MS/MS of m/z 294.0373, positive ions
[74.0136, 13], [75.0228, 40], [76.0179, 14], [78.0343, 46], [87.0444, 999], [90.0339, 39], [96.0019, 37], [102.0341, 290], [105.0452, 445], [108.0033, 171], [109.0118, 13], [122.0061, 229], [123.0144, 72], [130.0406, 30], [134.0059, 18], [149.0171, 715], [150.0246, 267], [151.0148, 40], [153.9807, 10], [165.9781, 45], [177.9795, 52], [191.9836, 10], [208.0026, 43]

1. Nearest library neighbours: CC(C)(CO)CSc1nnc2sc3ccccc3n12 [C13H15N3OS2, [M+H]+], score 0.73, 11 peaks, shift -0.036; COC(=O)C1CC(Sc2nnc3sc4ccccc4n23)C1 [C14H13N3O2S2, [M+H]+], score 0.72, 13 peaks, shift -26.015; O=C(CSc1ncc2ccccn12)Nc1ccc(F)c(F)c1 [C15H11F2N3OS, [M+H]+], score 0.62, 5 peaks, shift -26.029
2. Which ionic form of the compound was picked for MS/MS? [M+H]+
3. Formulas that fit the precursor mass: C7H14F2NO5PS (+0.6 ppm), C12H11N3O2S2 (+2.6 ppm), C9H4FN7O4 (-2.9 ppm), C8H8F5NO5 (-7.6 ppm), C12H3F4N5 (-8.3 ppm); 58 CHNOPSFCl formulas within 10 ppm
4. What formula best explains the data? C12H11N3O2S2
5. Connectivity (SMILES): CC(=O)OCCSc1nnc2sc3ccccc3n12
6. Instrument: Bruker timsTOF Pro 2
7. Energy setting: 60 eV
8. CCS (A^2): 157.8
